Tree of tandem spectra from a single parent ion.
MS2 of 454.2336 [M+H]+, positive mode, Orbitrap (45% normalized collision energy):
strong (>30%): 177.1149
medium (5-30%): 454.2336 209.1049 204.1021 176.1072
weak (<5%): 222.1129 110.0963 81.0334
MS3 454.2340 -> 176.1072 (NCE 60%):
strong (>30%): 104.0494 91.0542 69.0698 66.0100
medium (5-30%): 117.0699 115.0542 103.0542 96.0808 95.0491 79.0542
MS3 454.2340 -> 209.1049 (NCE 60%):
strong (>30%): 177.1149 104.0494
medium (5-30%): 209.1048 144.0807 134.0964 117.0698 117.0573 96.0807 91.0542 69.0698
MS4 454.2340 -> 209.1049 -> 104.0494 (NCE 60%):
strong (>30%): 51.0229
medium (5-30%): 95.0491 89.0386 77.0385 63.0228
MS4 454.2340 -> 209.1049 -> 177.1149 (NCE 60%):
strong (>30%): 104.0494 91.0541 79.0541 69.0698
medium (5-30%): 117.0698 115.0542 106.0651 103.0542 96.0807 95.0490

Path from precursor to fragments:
C25H32N3O5+ -(C14H18N2O4)-> C11H14NO+
1. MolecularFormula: C25H31N3O5
2. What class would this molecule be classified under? Organoheterocyclic compounds > Azoles
3. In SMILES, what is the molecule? CCc1cc(-c2noc(-c3cc(OC)nc(C4CCCC4)c3)n2)cc(C)c1OCC(O)CO
4. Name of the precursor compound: Cenerimod
